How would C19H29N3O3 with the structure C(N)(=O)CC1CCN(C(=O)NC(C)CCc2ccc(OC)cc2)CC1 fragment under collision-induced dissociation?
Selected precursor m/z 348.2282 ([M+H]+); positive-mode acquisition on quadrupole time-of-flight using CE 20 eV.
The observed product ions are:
82.065 (26), 121.065 (20), 126.091 (414), 143.118 (999), 152.071 (45), 169.098 (300), 348.228 (337)
Collision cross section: 180.3
